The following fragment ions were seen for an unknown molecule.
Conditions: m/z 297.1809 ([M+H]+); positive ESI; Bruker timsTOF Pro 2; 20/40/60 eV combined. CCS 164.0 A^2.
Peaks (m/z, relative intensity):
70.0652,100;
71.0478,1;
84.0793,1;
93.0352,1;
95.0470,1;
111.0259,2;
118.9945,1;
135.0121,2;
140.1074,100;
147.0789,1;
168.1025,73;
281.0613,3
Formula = C15H24N2O4
Smiles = CCCC(=O)N1CCCC1C(=O)N1CCCC(C(=O)O)C1
